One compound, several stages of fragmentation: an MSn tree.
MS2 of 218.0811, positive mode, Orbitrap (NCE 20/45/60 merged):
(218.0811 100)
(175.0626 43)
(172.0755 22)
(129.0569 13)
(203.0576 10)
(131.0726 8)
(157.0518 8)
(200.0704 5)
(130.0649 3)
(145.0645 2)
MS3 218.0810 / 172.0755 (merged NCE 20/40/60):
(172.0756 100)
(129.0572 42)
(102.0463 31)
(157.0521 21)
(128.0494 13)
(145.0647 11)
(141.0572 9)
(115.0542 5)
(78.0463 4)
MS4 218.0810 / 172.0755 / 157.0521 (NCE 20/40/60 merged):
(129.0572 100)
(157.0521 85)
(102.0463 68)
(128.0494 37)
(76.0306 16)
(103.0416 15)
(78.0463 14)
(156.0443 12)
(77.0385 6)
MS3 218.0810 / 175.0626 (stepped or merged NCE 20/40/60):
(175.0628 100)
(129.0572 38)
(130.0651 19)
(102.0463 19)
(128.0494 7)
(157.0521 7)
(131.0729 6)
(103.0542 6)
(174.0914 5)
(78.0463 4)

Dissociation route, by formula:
C12H12NO3+, minus CH2O2 gives C11H10NO+, minus CH3 gives C10H7NO+
C12H12NO3+, minus C2H3O gives C10H9NO2+
Question: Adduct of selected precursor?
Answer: [M+H]+
Question: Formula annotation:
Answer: C12H11NO3
Question: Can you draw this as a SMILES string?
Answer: COc1ccc2cc(C(=O)O)c(C)nc2c1
